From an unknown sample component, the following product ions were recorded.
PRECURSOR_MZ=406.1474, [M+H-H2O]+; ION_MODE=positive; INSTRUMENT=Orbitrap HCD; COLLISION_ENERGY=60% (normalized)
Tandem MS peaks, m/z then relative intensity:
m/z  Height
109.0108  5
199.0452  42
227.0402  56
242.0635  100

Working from [M+H-H2O]+: M = 406.1474 + 17.0033 = 423.1507 Da.
Taking C24H25NO4S from the 87 candidates at 5 ppm (+0.6 ppm error, RDBE 13).
Explained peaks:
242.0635 C14H12NOS+, loss of C10H12O2
109.0108 C6H5S+, loss of C18H19NO3
These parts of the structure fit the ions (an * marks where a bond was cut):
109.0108 *Sc1ccccc1*
What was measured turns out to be COc1ccc(C(=O)CC(Sc2ccccc2N)c2ccc(OC)c(OC)c2)cc1, i.e. C24H25NO4S.
The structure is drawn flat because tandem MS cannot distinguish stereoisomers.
